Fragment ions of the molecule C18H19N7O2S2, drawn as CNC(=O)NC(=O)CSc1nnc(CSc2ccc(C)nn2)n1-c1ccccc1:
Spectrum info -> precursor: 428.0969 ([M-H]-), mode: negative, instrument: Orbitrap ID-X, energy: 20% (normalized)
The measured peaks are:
[117.0452;332 125.0172;1000[C5H5N2S-] 245.0492;389[C11H9N4OS-] 314.0530;132[C14H12N5S2-] 354.0480;28[C16H12N5OS2-] 371.0746;466[C16H15N6OS2-] 428.0959;23[C18H18N7O2S2-]]
